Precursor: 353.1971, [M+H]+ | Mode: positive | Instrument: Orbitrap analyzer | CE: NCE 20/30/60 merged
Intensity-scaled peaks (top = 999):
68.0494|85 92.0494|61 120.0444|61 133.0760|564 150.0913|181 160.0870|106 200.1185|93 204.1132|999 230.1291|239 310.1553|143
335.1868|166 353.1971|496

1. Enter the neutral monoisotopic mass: 352.1899
2. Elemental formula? C20H24N4O2
3. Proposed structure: COc1ccccc1N1CCN(C(=O)c2cc(C)nc(C3CC3)n2)CC1
